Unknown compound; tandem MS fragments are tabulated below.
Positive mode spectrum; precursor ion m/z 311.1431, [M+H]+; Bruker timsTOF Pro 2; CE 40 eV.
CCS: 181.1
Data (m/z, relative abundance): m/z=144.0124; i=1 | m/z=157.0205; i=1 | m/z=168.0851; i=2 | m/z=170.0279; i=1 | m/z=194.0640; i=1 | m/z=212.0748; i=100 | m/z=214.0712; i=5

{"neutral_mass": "310.1351", "precursor_ion": "C15H23N2O3S+", "fragments": "212.0748 C10H14NO2S+", "formula": "C15H22N2O3S", "rdbe": "6", "groups": "ester, amide, thiazole", "smiles": "Cc1nc(C2CCCC2)sc1C(=O)OCC(=O)NC(C)C"}
